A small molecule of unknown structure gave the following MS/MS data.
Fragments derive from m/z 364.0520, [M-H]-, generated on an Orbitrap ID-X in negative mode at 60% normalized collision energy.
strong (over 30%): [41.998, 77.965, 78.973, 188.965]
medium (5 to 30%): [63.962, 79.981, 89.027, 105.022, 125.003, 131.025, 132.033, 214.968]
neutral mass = 365.0601
precursor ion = C16H15ClN3O3S-
fragments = 78.973 HNO2S-, 77.965 NO2S-, 41.998 CNO-
diagnostic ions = 41.998 = cyanate
formula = C16H16ClN3O3S
rdbe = 10
class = Benzenoids > Benzene and substituted derivatives > Benzenesulfonamides
groups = amide, aniline nitrogen, sulfonamide, benzene ring, aryl chloride
name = Indapamide
smiles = CC1Cc2ccccc2N1NC(=O)c1ccc(Cl)c(S(N)(=O)=O)c1
